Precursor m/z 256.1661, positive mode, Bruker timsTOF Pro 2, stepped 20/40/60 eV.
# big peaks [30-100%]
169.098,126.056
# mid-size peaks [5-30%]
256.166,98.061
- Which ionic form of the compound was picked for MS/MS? [M+H]+
- neutral_monoisotopic_mass: 255.1583
- Anyone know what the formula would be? C12H21N3O3
- Major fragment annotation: 169.098 C8H13N2O2+, 126.056 C6H8NO2+, 98.061 C5H8NO+
- what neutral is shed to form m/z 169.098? C4H9NO
- Can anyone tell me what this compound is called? 2-{[2-(2,5-dioxopyrrolidin-1-yl)ethyl](methyl)amino}-N-(propan-2-yl)acetamide
- Predicted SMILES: CC(C)NC(=O)CN(C)CCN1C(=O)CCC1=O
